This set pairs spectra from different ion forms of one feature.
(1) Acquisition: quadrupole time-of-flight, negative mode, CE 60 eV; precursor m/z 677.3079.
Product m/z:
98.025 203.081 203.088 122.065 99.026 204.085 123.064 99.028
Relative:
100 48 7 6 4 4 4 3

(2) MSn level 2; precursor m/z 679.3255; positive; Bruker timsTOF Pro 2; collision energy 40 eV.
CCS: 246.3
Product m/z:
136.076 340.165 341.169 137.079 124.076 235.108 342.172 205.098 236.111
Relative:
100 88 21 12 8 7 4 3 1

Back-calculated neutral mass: 339.1576 from 677.3079 as [2M-H]-, 339.1591 from 679.3255 as [2M+H]+.
Q: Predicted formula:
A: C19H21N3O3
Q: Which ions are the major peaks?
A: from the [2M-H]- precursor, 203.081 C11H11N2O2-; 98.025 C4H4NO2-
Q: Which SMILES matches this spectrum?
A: Cc1cc(C)c(CNC(=O)C2CC(=O)N(c3ccccc3)C2)c(=O)[nH]1
Q: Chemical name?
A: N-[(4,6-dimethyl-2-oxo-1,2-dihydropyridin-3-yl)methyl]-5-oxo-1-phenylpyrrolidine-3-carboxamide
